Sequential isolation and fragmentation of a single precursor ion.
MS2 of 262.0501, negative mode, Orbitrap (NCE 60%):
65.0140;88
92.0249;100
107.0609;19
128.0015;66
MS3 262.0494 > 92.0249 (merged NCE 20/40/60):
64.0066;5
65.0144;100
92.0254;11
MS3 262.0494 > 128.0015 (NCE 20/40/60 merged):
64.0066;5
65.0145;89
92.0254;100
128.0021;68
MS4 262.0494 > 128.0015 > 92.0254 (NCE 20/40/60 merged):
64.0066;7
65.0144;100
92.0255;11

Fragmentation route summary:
C11H9ClN5O- -(C7H7ClN2O)-> C4H2N3-
C11H9ClN5O- -(C7H6N2O)-> C4H3ClN3- -(ClH)-> C4H2N3-
Adduct: [M-H]-
Formula: C11H10ClN5O
Smiles: Cc1ccc(NC(=O)Nc2cncc(Cl)n2)cn1
